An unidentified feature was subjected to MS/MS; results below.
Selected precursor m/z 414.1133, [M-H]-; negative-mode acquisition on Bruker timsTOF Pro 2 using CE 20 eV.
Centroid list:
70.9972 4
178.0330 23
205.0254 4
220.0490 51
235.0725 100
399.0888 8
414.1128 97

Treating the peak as [M-H]- leaves a neutral of 414.1133 + 1.0073 = 415.1206 Da.
Elemental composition C20H21N3O5S (+0.9 ppm, RDBE 12), picked from 184 formulas within 10 ppm.
Proposed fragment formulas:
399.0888 C19H17N3O5S-, loss of a methyl radical (CH3)
235.0725 C11H11N2O4-, loss of C9H9NOS
178.0330 C9H8NOS-, loss of C11H12N2O4
Best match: CNC(=O)c1cc(OC)c(OC)cc1NC(=O)c1sc(-c2ccc(C)o2)nc1C [C20H21N3O5S]
